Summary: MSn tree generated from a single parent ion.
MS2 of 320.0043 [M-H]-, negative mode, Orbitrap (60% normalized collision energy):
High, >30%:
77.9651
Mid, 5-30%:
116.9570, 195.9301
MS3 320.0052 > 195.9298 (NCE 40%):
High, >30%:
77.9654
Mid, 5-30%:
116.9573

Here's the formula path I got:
C9H11ClN5O2S2- -(C5H8N4)-> C4H3ClNO2S2-
FORMULA: C9H12ClN5O2S2
SMILES: CN(C)c1n[nH]c(CNS(=O)(=O)c2sccc2Cl)n1
